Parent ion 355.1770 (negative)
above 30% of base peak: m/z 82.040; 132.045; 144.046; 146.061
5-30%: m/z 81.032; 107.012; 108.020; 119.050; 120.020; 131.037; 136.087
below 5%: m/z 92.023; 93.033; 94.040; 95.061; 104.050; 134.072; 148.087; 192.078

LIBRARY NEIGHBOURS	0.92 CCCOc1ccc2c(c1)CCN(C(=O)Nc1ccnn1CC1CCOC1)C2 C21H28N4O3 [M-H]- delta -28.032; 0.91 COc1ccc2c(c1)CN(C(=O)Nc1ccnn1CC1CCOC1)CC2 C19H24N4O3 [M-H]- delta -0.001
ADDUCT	[M-H]-
CANDIDATE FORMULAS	C19H24N4O3 (-1.6 ppm), C11H26ClFN8O2 (-2.4 ppm), C13H29ClN4O5 (+4.6 ppm), C19H24F4N2 (-9.2 ppm); 53 CHNOPSFCl formulas within 10 ppm
FORMULA	C19H24N4O3
FRAGMENTS	146.061 C9H8NO-, 144.046 C9H6NO-, 132.045 C8H6NO-, 131.037 C6H3N4-, 82.040 C3H4N3-
RDBE	10
SMILES	COc1cccc2c1CCN(C(=O)Nc1ccnn1CC1CCOC1)C2
INSTRUMENT	Bruker timsTOF Pro 2
COLLISION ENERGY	60 eV
CCS	190.8
